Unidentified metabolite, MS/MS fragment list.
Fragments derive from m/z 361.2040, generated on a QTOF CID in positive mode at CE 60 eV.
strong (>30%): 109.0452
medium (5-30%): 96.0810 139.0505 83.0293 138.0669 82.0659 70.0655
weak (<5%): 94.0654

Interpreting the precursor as [M+H]+ gives M = 361.2040 - 1.0073, i.e. 360.1967 Da.
Formula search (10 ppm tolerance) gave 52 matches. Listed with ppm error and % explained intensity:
C19H25FN4O2 +1.6 ppm, 100%
C16H26F2N4O3 -1.6 ppm, 100%
C14H26ClFN8 +4.0 ppm, 100%
C12H22F2N10O +5.9 ppm, 100%
The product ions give C19H25FN4O2 and C16H26F2N4O3 the same support; formula: C19H25FN4O2 (+1.6 ppm, RDBE 9).
Fragment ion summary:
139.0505 C6H7N2O2+, loss of C13H19FN2
109.0452 C7H6F+, loss of C12H20N4O2; fluorobenzyl
96.0810 C6H10N+, loss of C13H16FN3O2
82.0659 C5H8N+, loss of C14H18FN3O2
70.0655 C4H8N+, loss of C15H18FN3O2
Bond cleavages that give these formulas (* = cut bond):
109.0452 *Cc1ccc(F)cc1
96.0810 *CN1CCC(*)CC1
82.0659 *C1CCN(*)CC1
The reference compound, COc1c(C(=O)NC2CCN(Cc3ccc(F)cc3)CC2)c(C)nn1C, has the formula C19H25FN4O2.
